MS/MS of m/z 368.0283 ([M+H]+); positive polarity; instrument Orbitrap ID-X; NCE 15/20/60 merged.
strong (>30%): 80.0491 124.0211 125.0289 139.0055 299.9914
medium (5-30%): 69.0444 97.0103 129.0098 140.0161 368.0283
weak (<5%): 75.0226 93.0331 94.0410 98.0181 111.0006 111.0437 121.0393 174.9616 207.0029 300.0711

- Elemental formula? C15H14ClN3O2S2
- Best-matching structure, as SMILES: c1ccnn1C(CNS(=O)(=O)c1ccccc1Cl)c1ccsc1
